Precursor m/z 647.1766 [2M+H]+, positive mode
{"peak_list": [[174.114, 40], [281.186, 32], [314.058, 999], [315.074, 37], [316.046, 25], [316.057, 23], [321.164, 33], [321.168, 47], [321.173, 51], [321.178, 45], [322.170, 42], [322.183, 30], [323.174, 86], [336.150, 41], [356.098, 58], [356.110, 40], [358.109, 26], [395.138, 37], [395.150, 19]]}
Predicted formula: C16H13N5OS. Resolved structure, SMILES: O=C(Cn1nnc2ccccc21)NCc1nc2ccccc2s1. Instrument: Bruker timsTOF Pro 2. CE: 40 eV. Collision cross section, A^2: 254.4.
